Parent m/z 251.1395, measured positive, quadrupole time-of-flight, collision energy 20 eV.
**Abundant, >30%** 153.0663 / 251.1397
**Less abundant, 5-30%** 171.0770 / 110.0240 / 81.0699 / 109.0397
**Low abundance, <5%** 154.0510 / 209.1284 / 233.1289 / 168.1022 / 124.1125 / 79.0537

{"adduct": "[M+H]+", "formula": "C13H18N2O3", "precursor_ion": "C13H19N2O3+", "rdbe": "6", "name": "4-(5-methyl-1,2-oxazole-3-carbonyl)-octahydro-2H-1,4-benzoxazine", "smiles": "Cc1cc(C(=O)N2CCOC3CCCCC32)no1"}
